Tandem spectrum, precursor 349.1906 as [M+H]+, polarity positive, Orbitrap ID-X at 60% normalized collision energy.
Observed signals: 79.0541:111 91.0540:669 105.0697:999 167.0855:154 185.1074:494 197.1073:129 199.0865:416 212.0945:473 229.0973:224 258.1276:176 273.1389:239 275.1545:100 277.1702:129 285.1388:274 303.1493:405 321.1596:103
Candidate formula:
C22H24N2O2
Best-matching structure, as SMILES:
CCOC(=O)c1cnc2c(C)cc(C)cc2c1NCCc1ccccc1
